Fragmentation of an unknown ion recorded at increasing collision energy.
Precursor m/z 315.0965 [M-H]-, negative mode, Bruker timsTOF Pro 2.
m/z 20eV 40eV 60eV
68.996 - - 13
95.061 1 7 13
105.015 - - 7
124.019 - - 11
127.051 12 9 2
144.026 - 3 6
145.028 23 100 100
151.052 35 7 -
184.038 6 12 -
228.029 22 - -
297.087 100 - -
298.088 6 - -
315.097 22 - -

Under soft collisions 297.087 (C14H12F3N2O2-) leads; under hard collisions 145.028 (C7H4F3-) leads.
Q: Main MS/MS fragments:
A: 297.087 C14H12F3N2O2-, 228.029 C10H5F3NO2-, 184.038 C9H5F3N-, 151.052 C7H7N2O2-, 145.028 C7H4F3-, 127.051 C5H7N2O2-, 124.019 C9H2N-, 95.061 C5H7N2-
Q: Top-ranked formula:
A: C14H15F3N2O3
Q: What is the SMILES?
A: c1ccc(C(=O)NCC(=O)N2CC(C)(O)C2)c(C(F)(F)F)c1
Q: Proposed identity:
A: N-[2-(3-hydroxy-3-methylazetidin-1-yl)-2-oxoethyl]-2-(trifluoromethyl)benzamide
